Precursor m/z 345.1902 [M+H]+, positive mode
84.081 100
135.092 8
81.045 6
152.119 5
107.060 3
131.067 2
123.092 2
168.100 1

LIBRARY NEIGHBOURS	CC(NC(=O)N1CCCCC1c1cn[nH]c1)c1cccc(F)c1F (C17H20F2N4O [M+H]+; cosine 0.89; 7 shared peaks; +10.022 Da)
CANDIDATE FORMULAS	C16H23F3N4O (+1.5 ppm), C10H25FN6O6 (+2.8 ppm), C10H28N6O5S (-3.7 ppm), C12H30FN4O2PS (+5.3 ppm), C11H30ClN6O2P (-7.9 ppm); 44 CHNOPSFCl formulas within 10 ppm
FORMULA	C16H23F3N4O
FRAGMENTS	152.119 C8H14N3+; 135.092 C8H11N2+; 107.060 C6H7N2+; 84.081 C5H10N+; 81.045 C4H5N2+
DIAGNOSTIC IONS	84.081 = tetrahydropyridinium (piperidine type)
SMILES	O=C(NC1CCC(C(F)(F)F)CC1)N1CCCCC1c1cn[nH]c1
NAME	2-(1H-pyrazol-4-yl)-N-[4-(trifluoromethyl)cyclohexyl]piperidine-1-carboxamide
INSTRUMENT	Bruker timsTOF Pro 2
COLLISION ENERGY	40 eV
CCS	178.6
